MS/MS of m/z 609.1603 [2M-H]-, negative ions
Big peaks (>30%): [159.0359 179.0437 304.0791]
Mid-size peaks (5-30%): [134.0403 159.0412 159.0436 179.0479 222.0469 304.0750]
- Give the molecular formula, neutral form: C12H9F2N7O
- SMILES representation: O=C(NCc1nnn[nH]1)c1ccn(-c2c(F)cccc2F)n1
- Instrument: Bruker timsTOF Pro 2
- Which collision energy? 60 eV
- CCS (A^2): 220.9
